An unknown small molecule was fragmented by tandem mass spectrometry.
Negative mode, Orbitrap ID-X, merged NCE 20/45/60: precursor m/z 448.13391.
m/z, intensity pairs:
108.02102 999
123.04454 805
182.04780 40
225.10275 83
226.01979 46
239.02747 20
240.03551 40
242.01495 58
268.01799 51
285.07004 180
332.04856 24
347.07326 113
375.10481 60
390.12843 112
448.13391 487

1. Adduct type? [M-H]-
2. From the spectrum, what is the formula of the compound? C24H23N3O4S
3. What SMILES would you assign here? COc1ccccc1OCC(=O)Nc1ccc2c(c1)Sc1ncccc1C(=O)N2C(C)C
